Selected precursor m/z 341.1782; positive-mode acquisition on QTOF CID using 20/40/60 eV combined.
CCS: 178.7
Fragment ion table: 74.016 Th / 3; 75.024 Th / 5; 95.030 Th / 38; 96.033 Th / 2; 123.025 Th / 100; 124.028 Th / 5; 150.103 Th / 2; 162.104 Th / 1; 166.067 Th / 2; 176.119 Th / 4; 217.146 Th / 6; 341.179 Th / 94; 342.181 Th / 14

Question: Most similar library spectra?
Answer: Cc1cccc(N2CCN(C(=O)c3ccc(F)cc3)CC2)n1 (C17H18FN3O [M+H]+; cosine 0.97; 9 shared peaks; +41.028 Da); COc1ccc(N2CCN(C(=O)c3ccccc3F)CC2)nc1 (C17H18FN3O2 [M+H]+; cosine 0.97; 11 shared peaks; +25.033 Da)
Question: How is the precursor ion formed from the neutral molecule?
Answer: [M+H]+
Question: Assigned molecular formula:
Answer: C19H21FN4O
Question: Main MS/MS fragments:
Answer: 123.025 C7H4FO+, 95.030 C6H4F+
Question: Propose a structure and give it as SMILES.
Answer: O=C(c1ccc(F)cc1)N1CCN(c2ncc3c(n2)CCCC3)CC1
